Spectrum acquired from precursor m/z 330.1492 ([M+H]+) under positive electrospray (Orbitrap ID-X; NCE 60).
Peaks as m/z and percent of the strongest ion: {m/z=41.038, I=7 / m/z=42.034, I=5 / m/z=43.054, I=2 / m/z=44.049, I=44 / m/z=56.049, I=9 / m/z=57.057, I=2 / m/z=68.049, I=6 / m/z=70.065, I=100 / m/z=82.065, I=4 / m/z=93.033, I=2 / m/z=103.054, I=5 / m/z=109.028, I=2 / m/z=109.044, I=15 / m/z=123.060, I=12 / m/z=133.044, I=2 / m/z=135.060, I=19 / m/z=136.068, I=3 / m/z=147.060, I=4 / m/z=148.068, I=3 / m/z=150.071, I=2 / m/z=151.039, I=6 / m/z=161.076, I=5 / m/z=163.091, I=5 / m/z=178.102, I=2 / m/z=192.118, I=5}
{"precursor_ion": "C19H21FNO3+", "fragments": "135.060 C9H8F+; 123.060 C8H8F+; 109.044 C7H6F+; 70.065 C4H8N+; 44.049 C2H6N+", "formula": "C19H20FNO3", "rdbe": "10", "name": "paroxetine", "smiles": "Fc1ccc(C2CCNCC2COc2ccc3c(c2)OCO3)cc1"}
